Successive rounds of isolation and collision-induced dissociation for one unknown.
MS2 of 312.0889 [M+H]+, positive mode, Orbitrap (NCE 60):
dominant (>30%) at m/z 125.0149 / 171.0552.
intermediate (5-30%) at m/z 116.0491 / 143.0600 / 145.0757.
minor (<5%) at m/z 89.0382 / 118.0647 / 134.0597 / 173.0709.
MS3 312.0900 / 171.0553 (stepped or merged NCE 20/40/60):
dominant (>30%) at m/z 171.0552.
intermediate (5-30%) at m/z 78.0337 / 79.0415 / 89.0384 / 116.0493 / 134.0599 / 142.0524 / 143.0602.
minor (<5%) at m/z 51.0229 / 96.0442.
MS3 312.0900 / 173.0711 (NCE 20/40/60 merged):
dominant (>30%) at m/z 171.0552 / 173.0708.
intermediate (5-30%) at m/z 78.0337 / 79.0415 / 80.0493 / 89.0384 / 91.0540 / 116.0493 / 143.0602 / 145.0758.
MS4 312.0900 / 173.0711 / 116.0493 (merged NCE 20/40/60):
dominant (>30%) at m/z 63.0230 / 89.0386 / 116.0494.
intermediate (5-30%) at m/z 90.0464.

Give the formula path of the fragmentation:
C17H15ClN3O+, minus C7H8ClN gives C10H7N2O+
C17H15ClN3O+, minus C7H6ClN gives C10H9N2O+, minus C2H3NO gives C8H6N+
{"formula": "C17H14ClN3O", "smiles": "O=C(NCc1cccc(Cl)c1)c1cccn1-c1cccnc1", "name": "N-[(3-CHLOROPHENYL)METHYL]-1-(PYRIDIN-3-YL)-1H-PYRROLE-2-CARBOXAMIDE"}
